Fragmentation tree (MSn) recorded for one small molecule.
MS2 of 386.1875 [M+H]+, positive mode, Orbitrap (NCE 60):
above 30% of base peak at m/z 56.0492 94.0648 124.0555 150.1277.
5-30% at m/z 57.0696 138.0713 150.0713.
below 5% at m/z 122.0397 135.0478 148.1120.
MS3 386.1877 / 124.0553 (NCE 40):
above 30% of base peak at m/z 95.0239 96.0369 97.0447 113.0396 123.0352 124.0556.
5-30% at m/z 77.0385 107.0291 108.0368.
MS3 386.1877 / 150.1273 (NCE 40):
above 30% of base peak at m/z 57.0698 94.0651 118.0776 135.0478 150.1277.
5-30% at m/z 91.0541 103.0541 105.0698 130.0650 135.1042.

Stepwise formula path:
C21H25FN3O3+, minus C14H18N2O3 gives C7H7FN+
C21H25FN3O3+, minus C11H9FN2O3 gives C10H16N+
Question: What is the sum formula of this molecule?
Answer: C21H24FN3O3
Question: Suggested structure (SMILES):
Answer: CC(C)(C)c1ccc(NC(=O)NCC2CN(c3ccc(F)cc3)C(=O)O2)cc1
